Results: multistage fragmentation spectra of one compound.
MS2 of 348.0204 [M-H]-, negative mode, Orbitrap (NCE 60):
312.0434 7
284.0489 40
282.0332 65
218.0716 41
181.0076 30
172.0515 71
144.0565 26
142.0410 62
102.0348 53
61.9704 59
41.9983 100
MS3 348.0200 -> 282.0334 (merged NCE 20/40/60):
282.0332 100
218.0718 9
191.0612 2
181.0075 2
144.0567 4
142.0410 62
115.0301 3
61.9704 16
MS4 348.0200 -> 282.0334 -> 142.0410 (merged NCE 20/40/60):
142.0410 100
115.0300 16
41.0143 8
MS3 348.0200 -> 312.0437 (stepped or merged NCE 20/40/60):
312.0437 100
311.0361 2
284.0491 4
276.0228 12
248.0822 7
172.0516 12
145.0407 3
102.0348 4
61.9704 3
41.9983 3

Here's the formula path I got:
C15H11ClN3O3S- -(CH3ClO)-> C14H8N3O2S- -(C6H4O2S)-> C8H4N3-
C15H11ClN3O3S- -(ClH)-> C15H10N3O3S-
{"formula": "C15H12ClN3O3S", "smiles": "O=C(CCl)Nc1cccc(NC2=NS(=O)(=O)c3ccccc32)c1"}
